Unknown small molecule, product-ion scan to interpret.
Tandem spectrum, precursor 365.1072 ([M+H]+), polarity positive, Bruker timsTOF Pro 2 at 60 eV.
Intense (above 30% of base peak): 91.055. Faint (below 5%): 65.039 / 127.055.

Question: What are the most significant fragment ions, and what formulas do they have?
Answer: 91.055 C7H7+
Question: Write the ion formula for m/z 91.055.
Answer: C7H7+
Question: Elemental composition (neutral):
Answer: C19H16N4O2S
Question: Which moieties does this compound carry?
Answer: sulfonamide; benzene ring
Question: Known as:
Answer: N-(4-benzyl-4H-1,2,4-triazol-3-yl)naphthalene-1-sulfonamide
Question: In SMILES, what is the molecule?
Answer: O=S(=O)(Nc1nncn1Cc1ccccc1)c1cccc2ccccc12
